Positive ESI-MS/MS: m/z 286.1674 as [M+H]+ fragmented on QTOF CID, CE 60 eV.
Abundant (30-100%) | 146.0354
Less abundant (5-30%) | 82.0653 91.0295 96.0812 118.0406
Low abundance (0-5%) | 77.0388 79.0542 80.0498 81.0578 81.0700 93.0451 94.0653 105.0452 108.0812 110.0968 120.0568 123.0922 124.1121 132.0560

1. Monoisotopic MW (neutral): 285.1590
2. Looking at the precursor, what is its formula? C15H20N5O+
3. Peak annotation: 146.0354 C7H4N3O+; 118.0406 C6H4N3+; 96.0812 C6H10N+; 94.0653 C6H8N+; 82.0653 C5H8N+
4. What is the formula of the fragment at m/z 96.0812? C6H10N+
5. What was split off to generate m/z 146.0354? C8H16N2
6. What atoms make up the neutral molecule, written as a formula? C15H19N5O
7. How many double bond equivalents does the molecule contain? 9
8. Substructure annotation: amide; tertiary amine; piperidine; pyrrolidine; pyrazole; pyrimidine
9. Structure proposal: CN1CC2CCCN(C(=O)c3cc4ncccn4n3)C2C1
10. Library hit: (4aS,7aS)-6-methyl-1-{pyrazolo[1,5-a]pyrimidine-2-carbonyl}-octahydro-1H-pyrrolo[3,4-b]pyridine
